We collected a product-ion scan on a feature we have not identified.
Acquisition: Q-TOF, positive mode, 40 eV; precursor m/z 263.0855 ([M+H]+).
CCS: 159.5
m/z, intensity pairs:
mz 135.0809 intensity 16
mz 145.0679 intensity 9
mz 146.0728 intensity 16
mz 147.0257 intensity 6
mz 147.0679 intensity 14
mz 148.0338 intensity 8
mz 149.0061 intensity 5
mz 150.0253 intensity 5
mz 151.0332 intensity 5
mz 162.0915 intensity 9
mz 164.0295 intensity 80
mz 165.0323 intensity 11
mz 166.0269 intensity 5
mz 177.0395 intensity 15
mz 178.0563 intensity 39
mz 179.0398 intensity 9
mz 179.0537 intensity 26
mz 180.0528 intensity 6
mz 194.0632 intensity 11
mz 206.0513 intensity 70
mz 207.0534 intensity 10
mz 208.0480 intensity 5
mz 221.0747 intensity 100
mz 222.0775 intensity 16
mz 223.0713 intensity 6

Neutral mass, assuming [M+H]+: 263.0855 - 1.0073 = 262.0782 Da.
The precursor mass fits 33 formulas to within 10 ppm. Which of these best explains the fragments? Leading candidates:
C10H15FN2O3S -2.0 ppm, 76%
C13H14N2O2S +2.4 ppm, 85%
C8H15ClN6S +5.6 ppm, 73%
C10H12F2N2O4 +6.5 ppm, 77%
The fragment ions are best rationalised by C13H14N2O2S (delta +2.4 ppm, RDBE 8).
Here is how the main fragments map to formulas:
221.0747 C11H13N2OS+, loss of ketene (C2H2O)
206.0513 C10H10N2OS+, loss of C3H5O
178.0563 C9H10N2S+, loss of C4H5O2
Fragment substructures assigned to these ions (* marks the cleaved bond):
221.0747 *Nc1nc(-c2ccc(OC)cc2)c(C)s1
Identified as COc1ccc(-c2nc(NC(C)=O)sc2C)cc1 (molecular formula C13H14N2O2S).
